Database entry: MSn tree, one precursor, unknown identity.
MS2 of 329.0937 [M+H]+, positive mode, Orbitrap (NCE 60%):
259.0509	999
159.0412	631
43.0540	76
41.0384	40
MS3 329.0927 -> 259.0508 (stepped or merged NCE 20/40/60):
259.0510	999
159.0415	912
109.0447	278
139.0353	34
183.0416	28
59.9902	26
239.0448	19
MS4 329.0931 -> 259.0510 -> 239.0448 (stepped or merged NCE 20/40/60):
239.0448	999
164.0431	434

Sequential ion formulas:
C15H16F3N2OS+ -(C4H6O)-> C11H10F3N2S+ -(FH)-> C11H9F2N2S+
Q: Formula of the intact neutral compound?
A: C15H15F3N2OS
Q: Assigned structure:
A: CC(C)C(=O)Nc1ncc(Cc2cccc(C(F)(F)F)c2)s1
